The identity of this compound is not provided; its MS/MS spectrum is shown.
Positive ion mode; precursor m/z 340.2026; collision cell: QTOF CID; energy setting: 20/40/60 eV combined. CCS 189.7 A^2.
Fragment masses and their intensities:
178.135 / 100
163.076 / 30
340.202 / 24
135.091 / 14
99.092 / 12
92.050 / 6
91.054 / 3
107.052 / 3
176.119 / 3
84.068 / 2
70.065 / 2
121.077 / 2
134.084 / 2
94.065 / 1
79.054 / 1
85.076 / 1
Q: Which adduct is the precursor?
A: [M+H]+
Q: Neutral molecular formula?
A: C20H25N3O2
Q: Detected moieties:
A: amide; phenol; tertiary amine; benzene ring; pyridine; piperazine
Q: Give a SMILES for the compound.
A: CC(C)c1ccc(O)c(C(=O)N2CCN(Cc3ccccn3)CC2)c1
